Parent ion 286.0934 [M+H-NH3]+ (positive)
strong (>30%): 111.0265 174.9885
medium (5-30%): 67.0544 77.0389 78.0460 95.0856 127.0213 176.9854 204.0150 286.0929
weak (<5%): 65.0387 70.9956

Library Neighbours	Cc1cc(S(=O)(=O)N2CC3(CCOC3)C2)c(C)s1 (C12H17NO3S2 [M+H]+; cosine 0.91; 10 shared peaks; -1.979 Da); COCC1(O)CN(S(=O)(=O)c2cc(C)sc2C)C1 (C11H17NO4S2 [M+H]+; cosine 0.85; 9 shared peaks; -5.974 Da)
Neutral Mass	302.1123
Formula	C13H22N2O2S2
Fragments	204.0150 C7H10NO2S2+; 174.9885 C6H7O2S2+; 111.0265 C6H7S+
Groups	primary amine; sulfonamide; thiophene
Smiles	Cc1cc(S(=O)(=O)NCC2(N)CCCCC2)c(C)s1
Instrument	Bruker timsTOF Pro 2
Collision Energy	20/40/60 eV combined
Ccs	166.3
